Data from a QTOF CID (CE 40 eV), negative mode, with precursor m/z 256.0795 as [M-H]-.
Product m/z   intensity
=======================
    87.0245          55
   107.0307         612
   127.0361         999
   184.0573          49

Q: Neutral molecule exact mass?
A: 257.0863
Q: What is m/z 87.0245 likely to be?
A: C7H3-
Q: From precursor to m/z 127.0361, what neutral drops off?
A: C5H7NO3
Q: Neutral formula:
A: C12H13F2NO3
Q: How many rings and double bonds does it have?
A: 6
Q: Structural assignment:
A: CN(CCC(=O)O)C(=O)c1ccc(C(F)F)cc1
